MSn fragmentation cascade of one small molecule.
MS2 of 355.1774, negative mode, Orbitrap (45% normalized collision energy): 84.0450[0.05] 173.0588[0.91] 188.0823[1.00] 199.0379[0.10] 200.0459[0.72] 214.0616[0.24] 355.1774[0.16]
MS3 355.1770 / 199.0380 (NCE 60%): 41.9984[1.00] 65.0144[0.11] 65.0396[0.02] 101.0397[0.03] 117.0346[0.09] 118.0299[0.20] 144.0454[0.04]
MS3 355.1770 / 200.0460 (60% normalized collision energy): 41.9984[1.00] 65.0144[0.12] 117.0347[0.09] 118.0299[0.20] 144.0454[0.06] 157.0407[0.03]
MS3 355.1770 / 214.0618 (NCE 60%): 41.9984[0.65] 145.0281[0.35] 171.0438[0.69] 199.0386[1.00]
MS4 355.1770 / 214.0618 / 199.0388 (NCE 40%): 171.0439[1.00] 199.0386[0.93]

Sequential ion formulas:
C19H23N4O3-, minus C9H18NO gives C10H5N3O2-
C19H23N4O3-, minus C9H17NO gives C10H6N3O2-
C19H23N4O3-, minus C8H15NO gives C11H8N3O2-, minus CH3 gives C10H5N3O2-
Which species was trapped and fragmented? [M-H]-. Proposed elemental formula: C19H24N4O3. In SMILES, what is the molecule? COc1ccccc1-c1cc(NC(=O)C(C(C)C)N2CCCC2=O)n[nH]1.
